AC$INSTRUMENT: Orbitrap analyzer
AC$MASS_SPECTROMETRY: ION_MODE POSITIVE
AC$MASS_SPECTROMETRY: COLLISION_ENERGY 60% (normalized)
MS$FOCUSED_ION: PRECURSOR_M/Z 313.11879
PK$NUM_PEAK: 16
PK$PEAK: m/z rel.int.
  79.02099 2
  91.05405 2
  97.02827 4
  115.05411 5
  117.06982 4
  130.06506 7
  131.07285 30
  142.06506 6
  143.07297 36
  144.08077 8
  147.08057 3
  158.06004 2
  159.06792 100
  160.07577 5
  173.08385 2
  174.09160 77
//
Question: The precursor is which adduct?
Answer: [M+H]+
Question: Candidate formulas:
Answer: C17H16N2O4 (+1.6 ppm), C15H18F2N2OS (+2.3 ppm), C20H15F3 (-3.4 ppm), C14H23ClF2OS (-3.5 ppm); 24 CHNOPSFCl formulas within 5 ppm
Question: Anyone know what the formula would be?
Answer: C17H16N2O4
Question: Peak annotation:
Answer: 174.09160 C11H12NO+, 159.06792 C10H9NO+, 144.08077 C10H10N+, 143.07297 C10H9N+, 142.06506 C10H8N+, 131.07285 C9H9N+, 130.06506 C9H8N+, 115.05411 C9H7+
Question: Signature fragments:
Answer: 130.06506 = indolylmethyl (quinolinium)
Question: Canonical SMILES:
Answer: COc1ccc2[nH]cc(CCNC(=O)c3cc(=O)cco3)c2c1
Question: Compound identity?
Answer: Piromelatine
